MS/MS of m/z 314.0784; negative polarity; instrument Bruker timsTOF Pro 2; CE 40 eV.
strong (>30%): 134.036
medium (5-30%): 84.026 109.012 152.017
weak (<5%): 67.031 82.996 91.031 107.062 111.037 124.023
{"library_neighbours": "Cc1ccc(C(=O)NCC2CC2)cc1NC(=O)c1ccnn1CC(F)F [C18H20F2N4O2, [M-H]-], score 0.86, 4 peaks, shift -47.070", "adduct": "[M-H]-", "candidate_formulas": "C15H19ClFNOS (-1.0 ppm), C13H15F2N3O2S (+1.2 ppm), C10H16F3N3O3S (-2.4 ppm); 52 CHNOPSFCl formulas within 10 ppm", "formula": "C13H15F2N3O2S", "fragments": "152.017 C7H6NOS-; 134.036 C6H4N3O-; 109.012 C6H5S-", "name": "1-(2,2-difluoroethyl)-N-[3-hydroxy-1-(thiophen-2-yl)propyl]-1H-pyrazole-5-carboxamide", "smiles": "O=C(NC(CCO)c1cccs1)c1ccnn1CC(F)F"}
